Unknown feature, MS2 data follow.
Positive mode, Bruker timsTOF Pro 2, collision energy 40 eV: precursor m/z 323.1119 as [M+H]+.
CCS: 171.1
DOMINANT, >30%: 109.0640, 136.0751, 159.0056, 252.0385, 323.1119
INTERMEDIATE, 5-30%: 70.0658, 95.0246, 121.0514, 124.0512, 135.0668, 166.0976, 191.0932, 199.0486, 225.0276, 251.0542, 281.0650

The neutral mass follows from [M+H]+ as 323.1119 - 1.0073 = 322.1046 Da.
66 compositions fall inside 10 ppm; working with C15H13F3N4O (+1.5 ppm; RDBE 10).
Fragment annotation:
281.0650 C12H8F3N4O+, loss of C3H6
252.0385 C11H5F3N3O+, loss of pyrrolidine (C4H9N)
251.0542 C11H6F3N4+, loss of C4H8O
159.0056 C7H2F3O+, loss of C8H12N4
135.0668 C6H7N4+, loss of C9H7F3O
124.0512 C5H6N3O+, loss of C10H8F3N
121.0514 C5H5N4+, loss of C10H9F3O
Bond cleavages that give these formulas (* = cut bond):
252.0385 *c1ncncc1NC(=O)c1ccc(F)c(F)c1F
159.0056 *C(=O)c1ccc(F)c(F)c1F
124.0512 *C(=O)Nc1cncnc1*
Final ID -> O=C(Nc1cncnc1N1CCCC1)c1ccc(F)c(F)c1F | C15H13F3N4O
